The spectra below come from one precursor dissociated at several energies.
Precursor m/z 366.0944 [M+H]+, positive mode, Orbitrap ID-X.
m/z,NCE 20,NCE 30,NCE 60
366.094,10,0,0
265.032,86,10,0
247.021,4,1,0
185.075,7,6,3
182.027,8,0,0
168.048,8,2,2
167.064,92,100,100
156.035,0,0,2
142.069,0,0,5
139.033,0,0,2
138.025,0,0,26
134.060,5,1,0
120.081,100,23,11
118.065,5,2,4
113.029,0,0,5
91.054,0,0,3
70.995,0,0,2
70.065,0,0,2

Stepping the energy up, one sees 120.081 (C8H10N+) lose its lead to 167.064 (C8H11N2S+).
1. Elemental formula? C16H19N3O3S2
2. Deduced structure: CCCc1nc(C)c(C(=O)NS(=O)(=O)N2CCc3ccccc32)s1
